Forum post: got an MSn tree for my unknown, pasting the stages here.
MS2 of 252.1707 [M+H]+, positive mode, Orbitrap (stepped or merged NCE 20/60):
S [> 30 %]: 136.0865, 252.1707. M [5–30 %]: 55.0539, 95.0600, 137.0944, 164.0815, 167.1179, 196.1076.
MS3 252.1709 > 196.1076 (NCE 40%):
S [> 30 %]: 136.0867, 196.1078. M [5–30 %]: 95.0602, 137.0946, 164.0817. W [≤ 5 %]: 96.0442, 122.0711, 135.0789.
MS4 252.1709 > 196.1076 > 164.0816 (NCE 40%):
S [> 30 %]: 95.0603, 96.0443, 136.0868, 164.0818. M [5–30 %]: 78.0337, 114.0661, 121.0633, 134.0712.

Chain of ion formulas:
C13H22N3O2+ -(C4H8)-> C9H14N3O2+ -(CH4O)-> C8H10N3O+
FORMULA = C13H21N3O2
SMILES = COC(=O)C1CCc2nnc(CC(C)(C)C)n2C1
